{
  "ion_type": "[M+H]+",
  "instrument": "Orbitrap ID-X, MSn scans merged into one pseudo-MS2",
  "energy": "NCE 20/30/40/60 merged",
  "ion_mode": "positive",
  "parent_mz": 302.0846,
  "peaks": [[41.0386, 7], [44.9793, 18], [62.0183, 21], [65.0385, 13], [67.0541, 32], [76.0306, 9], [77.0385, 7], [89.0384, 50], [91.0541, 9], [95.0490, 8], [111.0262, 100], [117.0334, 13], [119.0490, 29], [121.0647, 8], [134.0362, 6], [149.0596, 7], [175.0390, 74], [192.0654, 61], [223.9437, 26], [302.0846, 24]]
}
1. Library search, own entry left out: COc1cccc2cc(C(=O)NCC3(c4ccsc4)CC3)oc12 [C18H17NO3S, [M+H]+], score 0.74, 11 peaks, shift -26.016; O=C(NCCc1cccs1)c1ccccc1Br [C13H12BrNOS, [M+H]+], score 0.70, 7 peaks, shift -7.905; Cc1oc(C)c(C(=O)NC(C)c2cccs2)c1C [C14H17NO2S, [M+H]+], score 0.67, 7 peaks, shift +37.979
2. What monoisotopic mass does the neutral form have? 301.0773
3. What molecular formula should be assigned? C16H15NO3S
4. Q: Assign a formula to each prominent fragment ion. 192.0654 C10H10NO3+; 175.0390 C10H7O3+; 111.0262 C6H7S+
5. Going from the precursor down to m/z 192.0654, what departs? C6H6S
6. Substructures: amide; methoxy; benzene ring; furan; thiophene
7. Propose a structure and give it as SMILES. COc1cccc2cc(C(=O)NCCc3ccsc3)oc12
